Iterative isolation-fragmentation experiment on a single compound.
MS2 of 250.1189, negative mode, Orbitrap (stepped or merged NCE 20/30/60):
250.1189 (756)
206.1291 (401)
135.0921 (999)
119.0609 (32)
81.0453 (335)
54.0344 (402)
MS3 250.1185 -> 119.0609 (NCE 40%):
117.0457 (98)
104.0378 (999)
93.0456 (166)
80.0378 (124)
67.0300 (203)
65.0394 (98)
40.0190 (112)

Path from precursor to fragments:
C12H16N3O3- -(C5H9NO3)-> C7H7N2-
adduct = [M-H]-
formula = C12H17N3O3
smiles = c1cc(C2C(C(=O)O)CCC(=O)N2CC)n(C)n1
